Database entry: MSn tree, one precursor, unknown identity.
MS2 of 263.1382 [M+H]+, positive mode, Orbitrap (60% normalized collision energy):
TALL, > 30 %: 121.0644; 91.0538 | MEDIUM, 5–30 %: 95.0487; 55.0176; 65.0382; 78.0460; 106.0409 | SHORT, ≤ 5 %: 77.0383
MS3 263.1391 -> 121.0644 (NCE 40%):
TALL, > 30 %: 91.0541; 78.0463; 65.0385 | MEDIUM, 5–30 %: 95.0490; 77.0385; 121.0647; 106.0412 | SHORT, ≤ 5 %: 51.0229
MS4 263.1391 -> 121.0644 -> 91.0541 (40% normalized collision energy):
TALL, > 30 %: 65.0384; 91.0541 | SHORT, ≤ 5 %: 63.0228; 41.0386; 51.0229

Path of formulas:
C14H19N2O3+ -(C6H10N2O2)-> C8H9O+ -(CH2O)-> C7H7+
formula: C14H18N2O3
smiles: COc1cccc(CNC(=O)C2CCC(=O)NC2)c1
